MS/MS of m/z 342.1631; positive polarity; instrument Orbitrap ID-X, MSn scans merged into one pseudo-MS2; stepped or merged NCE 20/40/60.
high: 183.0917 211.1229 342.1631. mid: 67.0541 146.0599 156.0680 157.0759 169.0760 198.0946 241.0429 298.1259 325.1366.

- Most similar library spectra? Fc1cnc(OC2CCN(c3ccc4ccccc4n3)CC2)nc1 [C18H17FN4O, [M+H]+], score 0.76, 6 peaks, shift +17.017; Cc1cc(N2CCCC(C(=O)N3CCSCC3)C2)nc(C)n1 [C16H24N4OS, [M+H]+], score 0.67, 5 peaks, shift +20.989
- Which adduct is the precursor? [M+H]+
- Formula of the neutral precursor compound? C19H23N3OS
